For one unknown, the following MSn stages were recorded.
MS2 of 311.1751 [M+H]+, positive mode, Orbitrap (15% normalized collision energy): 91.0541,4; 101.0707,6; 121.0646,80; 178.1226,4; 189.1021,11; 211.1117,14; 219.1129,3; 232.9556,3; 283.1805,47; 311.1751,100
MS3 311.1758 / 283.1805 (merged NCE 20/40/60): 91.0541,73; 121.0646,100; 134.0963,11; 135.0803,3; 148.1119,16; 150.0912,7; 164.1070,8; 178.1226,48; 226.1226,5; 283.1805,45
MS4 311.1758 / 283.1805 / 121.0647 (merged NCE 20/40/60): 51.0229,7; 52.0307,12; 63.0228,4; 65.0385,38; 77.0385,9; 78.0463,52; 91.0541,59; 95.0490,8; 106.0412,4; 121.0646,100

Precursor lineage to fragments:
C19H23N2O2+, minus CO gives C18H23N2O+, minus C10H14N2 gives C8H9O+
1. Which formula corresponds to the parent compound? C19H22N2O2
2. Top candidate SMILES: COc1cccc(CN2CCN(Cc3ccccc3)C(=O)C2)c1
